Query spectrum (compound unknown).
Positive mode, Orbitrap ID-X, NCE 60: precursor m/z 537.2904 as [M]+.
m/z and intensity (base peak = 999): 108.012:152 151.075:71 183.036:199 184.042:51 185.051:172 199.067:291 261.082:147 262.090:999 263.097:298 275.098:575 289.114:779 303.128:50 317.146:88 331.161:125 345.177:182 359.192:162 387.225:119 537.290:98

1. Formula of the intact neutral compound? C36H42O2P+
2. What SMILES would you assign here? C(CCCCC[P+](c1ccccc1)(c1ccccc1)c1ccccc1)CCCCC1=CC(=O)C(C)=C(C)C1=O
3. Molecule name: SKQ-1 ion
